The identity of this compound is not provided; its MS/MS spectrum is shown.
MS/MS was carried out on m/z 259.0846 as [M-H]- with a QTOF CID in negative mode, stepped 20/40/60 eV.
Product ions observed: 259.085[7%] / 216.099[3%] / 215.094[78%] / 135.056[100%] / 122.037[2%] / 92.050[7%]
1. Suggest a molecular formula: C12H12N4O3
2. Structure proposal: Cc1cccc(C(=O)Nc2ccn(CC(=O)O)n2)n1
